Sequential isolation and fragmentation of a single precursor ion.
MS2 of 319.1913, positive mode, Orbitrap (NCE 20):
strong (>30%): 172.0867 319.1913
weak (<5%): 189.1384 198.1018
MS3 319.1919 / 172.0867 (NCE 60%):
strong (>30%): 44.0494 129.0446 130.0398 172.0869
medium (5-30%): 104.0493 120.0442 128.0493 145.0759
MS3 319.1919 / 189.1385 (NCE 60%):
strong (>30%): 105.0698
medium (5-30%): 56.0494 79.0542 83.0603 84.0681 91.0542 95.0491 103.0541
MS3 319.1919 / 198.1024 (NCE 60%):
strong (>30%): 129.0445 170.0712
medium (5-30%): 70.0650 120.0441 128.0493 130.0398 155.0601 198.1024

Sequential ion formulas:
C20H23N4+, minus C10H13N gives C10H10N3+
C20H23N4+, minus C8H6N2 gives C12H17N2+
C20H23N4+, minus C8H11N gives C12H12N3+
Adduct	[M+H]+
Formula	C20H22N4
Smiles	c1ccc(CCN2CCN(c3ncnc4ccccc34)CC2)cc1
